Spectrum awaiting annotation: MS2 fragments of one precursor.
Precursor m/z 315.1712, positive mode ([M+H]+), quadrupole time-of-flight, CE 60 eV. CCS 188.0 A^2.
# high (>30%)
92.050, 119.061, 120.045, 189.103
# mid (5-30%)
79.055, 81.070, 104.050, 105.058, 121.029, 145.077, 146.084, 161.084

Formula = C18H22N2O3
Groups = amide, alcohol, benzene ring
Smiles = o1c(-c2ccc(NC(=O)C3CCC(O)CC3)cc2)nc(C)c1C
